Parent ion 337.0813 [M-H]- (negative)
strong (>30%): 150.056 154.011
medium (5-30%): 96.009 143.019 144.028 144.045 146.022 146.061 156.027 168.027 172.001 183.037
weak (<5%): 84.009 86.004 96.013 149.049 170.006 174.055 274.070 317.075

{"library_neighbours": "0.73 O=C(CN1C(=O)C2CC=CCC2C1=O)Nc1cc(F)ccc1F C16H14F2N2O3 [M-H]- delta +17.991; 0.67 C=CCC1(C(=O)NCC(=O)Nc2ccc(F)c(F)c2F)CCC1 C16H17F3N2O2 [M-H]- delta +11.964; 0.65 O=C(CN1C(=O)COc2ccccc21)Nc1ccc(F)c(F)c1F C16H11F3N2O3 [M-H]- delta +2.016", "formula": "C16H13F3N2O3", "fragments": "172.001 C7HF3NO-, 156.027 C7H4F2NO-, 154.011 C7H2F2NO-, 150.056 C8H8NO2-, 146.022 C6H3F3N-", "groups": "amide, imide, benzene ring, aryl fluoride", "smiles": "O=C(CN1C(=O)C2CC=CCC2C1=O)Nc1ccc(F)c(F)c1F", "name": "2-(1,3-dioxo-2,3,3a,4,7,7a-hexahydro-1H-isoindol-2-yl)-N-(2,3,4-trifluorophenyl)acetamide", "instrument": "Bruker timsTOF Pro 2", "collision_energy": "40 eV", "ccs": "171.4"}
